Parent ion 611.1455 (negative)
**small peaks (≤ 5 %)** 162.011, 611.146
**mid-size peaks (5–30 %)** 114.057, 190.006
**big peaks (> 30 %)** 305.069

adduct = [2M-H]-
neutral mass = 306.0771
formula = C15H15ClN2O3
smiles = O=C(Cc1c[nH]c2ccc(Cl)cc12)NCC1(C(=O)O)CC1
instrument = Bruker timsTOF Pro 2
collision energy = 20/40/60 eV combined
ccs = 231.5
